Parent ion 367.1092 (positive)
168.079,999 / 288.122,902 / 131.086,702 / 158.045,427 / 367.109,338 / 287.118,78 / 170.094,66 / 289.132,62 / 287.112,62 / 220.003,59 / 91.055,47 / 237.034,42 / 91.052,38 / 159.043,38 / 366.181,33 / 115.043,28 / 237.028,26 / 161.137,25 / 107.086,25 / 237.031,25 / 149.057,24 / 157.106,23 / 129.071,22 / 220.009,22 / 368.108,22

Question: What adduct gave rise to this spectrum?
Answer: [M+Na]+
Question: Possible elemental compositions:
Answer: C18H20N2O3S (+1.5 ppm), C15H21FN2O4S (-1.8 ppm), C21H16F4 (+3.4 ppm), C13H26FO5PS (-6.6 ppm), C14H16N8OS (+9.3 ppm); 82 CHNOPSFCl formulas within 10 ppm
Question: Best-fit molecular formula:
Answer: C18H20N2O3S
Question: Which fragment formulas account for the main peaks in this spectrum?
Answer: 288.122 C17H17N2NaO+, 170.094 C10H13NNa+, 168.079 C10H11NNa+, 158.045 C7H7N2NaO+, 131.086 C10H11+
Question: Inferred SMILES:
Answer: C1Cc2ccccc2C(NC(=O)c2ccccc2NS(C)(=O)=O)C1
Question: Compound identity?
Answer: 2-methanesulfonamido-N-(1,2,3,4-tetrahydronaphthalen-1-yl)benzamide
Question: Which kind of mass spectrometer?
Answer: Bruker timsTOF Pro 2
Question: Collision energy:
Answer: 40 eV
Question: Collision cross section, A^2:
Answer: 174.8
